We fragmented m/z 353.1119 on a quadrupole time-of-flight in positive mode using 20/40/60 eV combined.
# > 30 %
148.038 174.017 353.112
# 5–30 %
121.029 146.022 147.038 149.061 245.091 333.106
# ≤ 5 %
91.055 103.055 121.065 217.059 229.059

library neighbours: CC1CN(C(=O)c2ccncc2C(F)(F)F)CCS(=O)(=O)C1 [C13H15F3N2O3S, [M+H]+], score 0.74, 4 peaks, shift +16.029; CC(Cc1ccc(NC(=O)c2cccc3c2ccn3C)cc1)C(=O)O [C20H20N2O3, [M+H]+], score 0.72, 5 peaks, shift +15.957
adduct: [M+H]+
candidate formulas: C17H15F3N2O3 (+3.3 ppm), C10H21FO12 (+8.3 ppm), C9H23Cl2FN6OS (+8.8 ppm), C14H24O6S2 (+9.1 ppm), C9H23ClFN4O5P (-9.2 ppm); 106 CHNOPSFCl formulas within 10 ppm
formula: C17H15F3N2O3
fragments: 174.017 C7H3F3NO+, 148.038 C6H5F3N+, 146.022 C6H3F3N+
smiles: CN(CC1COc2ccccc2O1)C(=O)c1ccncc1C(F)(F)F
